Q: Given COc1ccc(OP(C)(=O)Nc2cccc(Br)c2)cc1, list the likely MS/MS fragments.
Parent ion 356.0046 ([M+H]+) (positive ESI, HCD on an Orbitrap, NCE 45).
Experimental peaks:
(92.026, 49)
(95.049, 182) (C6H7O+)
(121.065, 47)
(123.044, 1000) (C7H7O2+)
(124.052, 64)
(125.060, 268) (C7H9O2+)
(135.023, 173)
(138.010, 52) (C6H5NOP+)
(153.034, 163)
(157.041, 54) (C7H10O2P+)
(170.013, 192) (C7H7O3P+)
(185.036, 149) (C8H10O3P+)
(249.963, 223) (C7H10BrNO2P+)
